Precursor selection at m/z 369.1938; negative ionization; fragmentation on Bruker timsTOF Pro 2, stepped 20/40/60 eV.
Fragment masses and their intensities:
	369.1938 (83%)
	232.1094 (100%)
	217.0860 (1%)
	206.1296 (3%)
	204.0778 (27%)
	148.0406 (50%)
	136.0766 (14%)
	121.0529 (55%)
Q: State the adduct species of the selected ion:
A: [M-H]-
Q: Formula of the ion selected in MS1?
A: C20H25N4O3-
Q: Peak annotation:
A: 232.1094 C12H14N3O2-; 206.1296 C11H16N3O-; 204.0778 C10H10N3O2-; 148.0406 C8H6NO2-; 136.0766 C8H10NO-
Q: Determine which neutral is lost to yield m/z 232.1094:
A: C8H11NO
Q: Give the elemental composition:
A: C20H26N4O3
Q: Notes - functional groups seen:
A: amide, methoxy, benzene ring, pyrrolidine, pyrazole
Q: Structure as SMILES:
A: CCc1nn(C)cc1C(=O)N1CCCC1C(=O)Nc1cc(C)ccc1OC
